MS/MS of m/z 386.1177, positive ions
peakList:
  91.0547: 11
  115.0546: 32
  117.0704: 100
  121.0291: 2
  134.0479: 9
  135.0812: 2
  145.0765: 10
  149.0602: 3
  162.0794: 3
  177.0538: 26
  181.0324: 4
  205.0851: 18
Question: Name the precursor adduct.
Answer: [M+H]+
Question: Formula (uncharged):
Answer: C19H19N3O4S
Question: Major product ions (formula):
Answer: 117.0704 C9H9+, 115.0546 C9H7+, 91.0547 C7H7+
Question: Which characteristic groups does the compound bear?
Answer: sulfonamide; benzene ring
Question: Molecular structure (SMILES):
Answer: CCOc1ccc(-c2nnc(NS(=O)(=O)c3ccc4c(c3)CCC4)o2)cc1
Question: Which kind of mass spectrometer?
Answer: Bruker timsTOF Pro 2
Question: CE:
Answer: 40 eV
Question: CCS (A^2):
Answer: 199.1
